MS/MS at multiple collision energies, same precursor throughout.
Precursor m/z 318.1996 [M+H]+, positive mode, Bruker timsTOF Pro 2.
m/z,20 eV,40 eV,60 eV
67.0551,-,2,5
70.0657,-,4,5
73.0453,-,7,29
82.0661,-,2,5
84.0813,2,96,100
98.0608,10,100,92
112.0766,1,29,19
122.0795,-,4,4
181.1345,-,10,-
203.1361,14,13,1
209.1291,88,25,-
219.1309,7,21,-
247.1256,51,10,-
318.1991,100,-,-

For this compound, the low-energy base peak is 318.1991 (C15H26F2N3O2+) and the high-energy base peak is 84.0813 (C5H10N+).
Question: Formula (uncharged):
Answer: C15H25F2N3O2
Question: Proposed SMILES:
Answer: CCC(NC(=O)C1CCCN(C(=O)N2CCCC2)C1)C(F)F
